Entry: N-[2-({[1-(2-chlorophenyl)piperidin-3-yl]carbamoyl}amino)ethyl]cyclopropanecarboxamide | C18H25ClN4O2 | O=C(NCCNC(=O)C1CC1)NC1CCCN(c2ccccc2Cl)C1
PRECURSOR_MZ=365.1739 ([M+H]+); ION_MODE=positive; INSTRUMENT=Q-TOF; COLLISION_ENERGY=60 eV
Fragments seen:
111.0002=15, 112.0763=37, 130.0659=12, 138.0111=72, 140.0271=23, 144.0815=9, 152.0270=18, 153.0343=12, 158.0972=11, 166.0427=53, 192.0583=8, 194.0742=100
CCS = 187.7
